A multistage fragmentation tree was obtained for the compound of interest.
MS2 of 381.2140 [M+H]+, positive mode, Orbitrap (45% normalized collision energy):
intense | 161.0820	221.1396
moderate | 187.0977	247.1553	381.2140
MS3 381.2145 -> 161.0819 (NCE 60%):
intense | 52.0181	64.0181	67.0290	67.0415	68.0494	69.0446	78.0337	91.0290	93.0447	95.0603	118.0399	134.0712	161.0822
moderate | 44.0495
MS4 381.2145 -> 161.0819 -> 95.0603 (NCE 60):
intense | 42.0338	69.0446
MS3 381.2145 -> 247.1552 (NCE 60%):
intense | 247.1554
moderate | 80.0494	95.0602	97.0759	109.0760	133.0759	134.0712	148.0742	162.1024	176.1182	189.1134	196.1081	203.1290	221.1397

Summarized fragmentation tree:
C19H25N8O+ -(C11H16N4O)-> C8H9N4+ -(C3H2N2)-> C5H7N2+
C19H25N8O+ -(C6H6N4)-> C13H19N4O+
What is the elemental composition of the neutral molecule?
C19H24N8O
What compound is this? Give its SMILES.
Cc1cc(N2CCOCC2)nc(N2CCN(c3ccn4nccc4n3)CC2)n1
Compound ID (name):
4-[6-methyl-2-(4-{pyrazolo[1,5-a]pyrimidin-5-yl}piperazin-1-yl)pyrimidin-4-yl]morpholine
